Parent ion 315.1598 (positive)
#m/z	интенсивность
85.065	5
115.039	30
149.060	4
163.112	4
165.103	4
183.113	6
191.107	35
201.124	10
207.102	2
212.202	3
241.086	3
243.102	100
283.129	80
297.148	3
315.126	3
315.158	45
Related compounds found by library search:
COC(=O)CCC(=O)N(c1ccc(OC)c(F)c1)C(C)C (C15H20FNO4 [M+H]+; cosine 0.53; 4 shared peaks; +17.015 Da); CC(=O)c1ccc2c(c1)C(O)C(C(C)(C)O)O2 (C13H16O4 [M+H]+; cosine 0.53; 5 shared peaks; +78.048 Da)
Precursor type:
[M+H-H2O]+
Molecular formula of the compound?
C19H24O5
Peak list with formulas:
297.148 C19H21O3+, 243.102 C15H15O3+, 241.086 C15H13O3+, 191.107 C12H15O2+, 163.112 C11H15O+, 149.060 C9H9O2+, 85.065 C5H9O+
2D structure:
Cc1cc(O)cc(Oc2cc(C)c(CC(O)C(C)(C)O)c(O)c2)c1
Instrument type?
Orbitrap ID-X
CE:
NCE 15
